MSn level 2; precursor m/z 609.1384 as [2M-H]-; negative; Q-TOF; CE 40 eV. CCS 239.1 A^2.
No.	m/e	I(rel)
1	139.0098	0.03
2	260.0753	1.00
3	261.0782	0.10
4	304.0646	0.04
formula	C15H15NO4S
precursor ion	C30H29N2O8S2-
groups	carboxylic acid, amide, methoxy, benzene ring, thiophene
smiles	N(C(=O)Cc1ccsc1)C(C(=O)O)c1ccc(OC)cc1
